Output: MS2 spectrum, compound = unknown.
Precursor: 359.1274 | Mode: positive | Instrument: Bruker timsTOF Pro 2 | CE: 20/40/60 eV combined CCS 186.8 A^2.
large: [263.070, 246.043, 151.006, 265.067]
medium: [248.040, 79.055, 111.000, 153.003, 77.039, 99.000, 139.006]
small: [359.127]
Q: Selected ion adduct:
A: [M+H]+
Q: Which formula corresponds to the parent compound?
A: C18H19ClN4O2
Q: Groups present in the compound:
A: amide; alcohol; benzene ring; aryl chloride
Q: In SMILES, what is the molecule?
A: O=C(NC1C=CC(CO)C1)c1nc(C2CC2)n(-c2ccccc2Cl)n1
